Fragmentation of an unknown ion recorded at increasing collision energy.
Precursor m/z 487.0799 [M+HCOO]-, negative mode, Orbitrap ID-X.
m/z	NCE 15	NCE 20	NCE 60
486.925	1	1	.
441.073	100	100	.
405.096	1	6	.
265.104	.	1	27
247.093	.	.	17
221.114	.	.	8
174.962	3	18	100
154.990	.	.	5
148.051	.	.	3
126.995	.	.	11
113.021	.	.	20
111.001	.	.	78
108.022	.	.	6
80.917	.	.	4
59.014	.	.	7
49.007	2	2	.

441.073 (C21H20ClF2O4S-) is most intense at low collision energy but is overtaken by 174.962 (C6H4ClO2S-) at high collision energy.
Fragments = 441.073 C21H20ClF2O4S-, 247.093 C15H13F2O-, 174.962 C6H4ClO2S-, 113.021 C6H3F2-, 111.001 C6H4Cl-
Formula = C21H21ClF2O4S
Smiles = c1(S(=O)(=O)C2(c3cc(F)ccc3F)CCC(CCC(=O)O)CC2)ccc(Cl)cc1
